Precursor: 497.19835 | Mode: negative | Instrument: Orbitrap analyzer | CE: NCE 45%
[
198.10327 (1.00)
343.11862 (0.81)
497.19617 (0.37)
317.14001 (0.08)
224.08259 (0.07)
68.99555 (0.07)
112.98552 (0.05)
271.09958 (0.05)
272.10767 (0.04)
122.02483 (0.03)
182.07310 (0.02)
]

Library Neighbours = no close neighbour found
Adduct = [M-H]-
Neutral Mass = 498.2056
Formula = C32H26N4O2
Fragments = 343.11862 C20H15N4O2-; 317.14001 C19H17N4O-; 271.09958 C17H11N4-; 224.08259 C13H10N3O-; 198.10327 C12H12N3-
Class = Benzene and substituted derivatives / Anilides
Groups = amide, benzene ring, imidazole
Smiles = Cc1nc2c([nH]1)CCN(C(=O)c1ccc(NC(=O)c3ccccc3-c3ccccc3)cc1)c1ccccc1-2
Name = Conivaptan
